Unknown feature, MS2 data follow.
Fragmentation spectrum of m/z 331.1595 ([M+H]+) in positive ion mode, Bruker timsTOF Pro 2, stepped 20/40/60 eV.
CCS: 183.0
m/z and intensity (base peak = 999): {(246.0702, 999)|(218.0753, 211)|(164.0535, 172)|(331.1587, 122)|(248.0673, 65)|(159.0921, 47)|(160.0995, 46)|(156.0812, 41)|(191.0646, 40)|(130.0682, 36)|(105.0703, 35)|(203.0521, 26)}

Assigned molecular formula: C17H22N4OS
Give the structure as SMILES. Cc1ccc(-n2cnnc2SCC(=O)N2CCCCC2)cc1C
